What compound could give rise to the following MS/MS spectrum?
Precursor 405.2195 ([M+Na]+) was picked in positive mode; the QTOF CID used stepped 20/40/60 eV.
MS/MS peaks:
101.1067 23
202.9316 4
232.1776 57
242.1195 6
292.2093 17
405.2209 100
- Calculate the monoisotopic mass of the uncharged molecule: 382.2293
- Parent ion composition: C18H28F2N6NaO+
- What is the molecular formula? C18H28F2N6O
- Does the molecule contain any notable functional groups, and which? tertiary amine, urea, piperidine, piperazine, pyrrolidine, pyrazole
- SMILES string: CN1C2CCC1CC(N1CCN(C(=O)Nc3ccn(CC(F)F)n3)CC1)C2
- Name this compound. N-[1-(2,2-difluoroethyl)-1H-pyrazol-3-yl]-4-{8-methyl-8-azabicyclo[3.2.1]octan-3-yl}piperazine-1-carboxamide
